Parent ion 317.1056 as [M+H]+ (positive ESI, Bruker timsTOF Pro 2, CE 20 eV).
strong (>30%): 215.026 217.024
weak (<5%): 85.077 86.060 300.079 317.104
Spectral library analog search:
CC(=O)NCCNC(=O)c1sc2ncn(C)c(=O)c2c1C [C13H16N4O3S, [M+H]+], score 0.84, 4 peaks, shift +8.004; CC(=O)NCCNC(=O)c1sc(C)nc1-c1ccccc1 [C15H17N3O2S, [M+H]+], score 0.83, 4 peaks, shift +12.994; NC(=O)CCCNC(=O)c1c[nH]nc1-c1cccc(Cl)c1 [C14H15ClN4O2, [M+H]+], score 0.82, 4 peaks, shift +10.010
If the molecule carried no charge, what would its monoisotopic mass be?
316.0979
Determine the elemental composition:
C17H17ClN2O2
Assigned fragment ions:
300.079 C17H15ClNO2+; 215.026 C13H8ClO+
Give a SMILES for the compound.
NC(=O)CCCNC(=O)c1cc(-c2ccccc2)ccc1Cl
Known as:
4-({4-chloro-[1,1'-biphenyl]-3-yl}formamido)butanamide
